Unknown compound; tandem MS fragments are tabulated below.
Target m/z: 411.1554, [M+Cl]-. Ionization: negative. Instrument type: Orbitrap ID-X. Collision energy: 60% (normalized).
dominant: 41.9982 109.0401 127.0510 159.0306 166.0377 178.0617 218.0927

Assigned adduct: [M+Cl]-. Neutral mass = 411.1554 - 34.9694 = 376.1860 Da.
Within 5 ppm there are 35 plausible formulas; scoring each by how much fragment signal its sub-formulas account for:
C17H24N6O4 +0.3 ppm, 100%
C15H26F2N6OS +0.8 ppm, 71%
C17H32N2O3S2 +1.5 ppm, 68%
C11H25N10O3P +3.0 ppm, 100%
C18H20N10 -3.3 ppm, 75%
Candidate C17H24N6O4 preferred (+0.3 ppm, RDBE 9); candidates such as C11H25N10O3P achieve the same coverage only with more heteroatom kinds.
Which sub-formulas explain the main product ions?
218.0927 C11H12N3O2-, loss of C6H12ClN3O2
178.0617 C8H8N3O2-, loss of C9H16ClN3O2
127.0510 C5H7N2O2-, loss of C12H17ClN4O2
109.0401 C5H5N2O-, loss of C12H19ClN4O3
41.9982 CNO-, loss of C16H24ClN5O3; cyanate
Observed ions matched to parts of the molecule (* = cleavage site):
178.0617 *C(=O)NC(Cc1cncn1C)C(*)=O
127.0510 *NC(=O)C1CCC(=O)N1
Result: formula C17H24N6O4, SMILES Cn1cncc1CC(NC(=O)C1CCC(=O)N1)C(=O)N1CCCC1C(N)=O
